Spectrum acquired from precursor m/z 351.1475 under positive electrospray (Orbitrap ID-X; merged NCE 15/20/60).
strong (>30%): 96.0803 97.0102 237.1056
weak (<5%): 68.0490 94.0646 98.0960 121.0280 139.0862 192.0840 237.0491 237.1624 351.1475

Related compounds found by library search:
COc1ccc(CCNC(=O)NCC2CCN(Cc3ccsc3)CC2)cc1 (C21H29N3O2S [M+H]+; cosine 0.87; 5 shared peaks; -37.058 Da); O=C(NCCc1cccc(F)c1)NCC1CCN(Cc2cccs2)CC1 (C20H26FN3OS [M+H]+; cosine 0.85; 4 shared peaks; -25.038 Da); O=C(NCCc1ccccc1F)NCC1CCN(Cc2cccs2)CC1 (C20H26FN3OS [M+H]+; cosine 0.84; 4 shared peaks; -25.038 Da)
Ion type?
[M+H]+
Based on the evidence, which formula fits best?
C16H22N4O3S
Unsaturation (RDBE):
8
Structural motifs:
amide; methoxy; tertiary amine; piperidine; thiophene
Proposed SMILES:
COCc1noc(C2CCCCN2CC(=O)NCc2cccs2)n1
